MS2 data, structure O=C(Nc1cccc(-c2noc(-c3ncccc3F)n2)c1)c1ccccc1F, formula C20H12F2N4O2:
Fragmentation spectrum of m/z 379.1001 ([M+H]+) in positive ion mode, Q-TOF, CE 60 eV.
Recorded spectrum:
75.0113[38], 76.0191[190], 90.0346[21], 95.0302[59], 96.0250[1000], 114.0359[24], 123.0246[76]
